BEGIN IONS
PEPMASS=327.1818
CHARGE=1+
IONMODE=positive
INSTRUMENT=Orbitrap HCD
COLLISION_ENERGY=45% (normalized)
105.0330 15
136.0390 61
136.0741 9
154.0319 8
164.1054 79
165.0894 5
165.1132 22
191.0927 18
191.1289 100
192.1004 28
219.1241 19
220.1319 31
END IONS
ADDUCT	[M+H]+
FORMULA	C18H22N4O2
PRECURSOR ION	C18H23N4O2+
FRAGMENTS	219.1241 C11H15N4O+; 192.1004 C9H12N4O+; 191.1289 C10H15N4+; 191.0927 C9H11N4O+; 165.1132 C8H13N4+; 164.1054 C8H12N4+; 136.0741 C6H8N4+; 105.0330 C7H5O+
RDBE	10
SMILES	n1cnc(NC(=O)C(C)Oc2cccc(C)c2)cc1N1CCCC1
